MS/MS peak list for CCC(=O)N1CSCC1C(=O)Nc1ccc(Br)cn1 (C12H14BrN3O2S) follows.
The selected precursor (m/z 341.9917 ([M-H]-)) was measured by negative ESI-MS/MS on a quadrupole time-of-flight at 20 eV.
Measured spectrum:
large [above 30% of base peak] | 170.957 [C5H4BrN2-] / 239.978 [C8H7BrN3O-] / 285.966 [C9H9BrN3OS-] / 341.992 [C12H13BrN3O2S-]
medium [5-30%] | 296.007 [C11H11BrN3O2-]
small [below 5%] | 170.026
Ion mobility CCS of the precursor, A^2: 170.6
